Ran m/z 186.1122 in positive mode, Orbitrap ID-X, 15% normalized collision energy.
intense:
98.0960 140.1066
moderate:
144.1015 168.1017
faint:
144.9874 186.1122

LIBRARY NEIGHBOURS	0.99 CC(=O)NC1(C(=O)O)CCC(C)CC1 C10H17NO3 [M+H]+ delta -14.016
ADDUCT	[M+H]+
NEUTRAL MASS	185.1052
FORMULA	C9H15NO3
SMILES	C1CCCC1C(NC(C)=O)C(=O)O
